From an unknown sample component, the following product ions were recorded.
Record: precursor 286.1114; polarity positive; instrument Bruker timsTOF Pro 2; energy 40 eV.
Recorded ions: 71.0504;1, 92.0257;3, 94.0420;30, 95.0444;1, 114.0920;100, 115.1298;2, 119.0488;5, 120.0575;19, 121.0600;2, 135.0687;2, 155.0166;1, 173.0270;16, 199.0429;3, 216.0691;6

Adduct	[M+H]+
Neutral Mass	285.1035
Precursor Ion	C13H20NO4S+
Fragments	216.0691 C9H14NO3S+, 173.0270 C7H9O3S+, 120.0575 C8H8O+, 114.0920 C6H12NO+, 94.0420 C6H6O+
Formula	C13H19NO4S
Rdbe	5
Groups	amide; benzene ring
Smiles	CCCC(=O)NCCOc1ccc(S(C)(=O)=O)cc1
